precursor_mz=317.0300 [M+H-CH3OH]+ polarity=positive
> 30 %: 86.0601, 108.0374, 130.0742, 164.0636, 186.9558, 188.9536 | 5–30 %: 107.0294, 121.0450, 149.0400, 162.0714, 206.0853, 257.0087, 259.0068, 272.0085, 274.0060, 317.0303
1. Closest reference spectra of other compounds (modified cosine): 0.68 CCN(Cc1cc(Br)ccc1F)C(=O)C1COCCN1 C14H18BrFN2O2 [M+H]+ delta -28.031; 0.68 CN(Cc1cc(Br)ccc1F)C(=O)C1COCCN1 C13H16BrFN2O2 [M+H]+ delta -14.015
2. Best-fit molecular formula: C13H18BrFN2O3
3. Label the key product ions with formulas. 186.9558 C7H5BrF+; 130.0742 C5H10N2O2+; 86.0601 C4H8NO+
4. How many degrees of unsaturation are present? 5
5. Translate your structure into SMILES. COC(CN(CC(N)=O)Cc1cc(Br)ccc1F)OC
6. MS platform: Bruker timsTOF Pro 2
7. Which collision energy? stepped 20/40/60 eV
8. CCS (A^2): 159.6
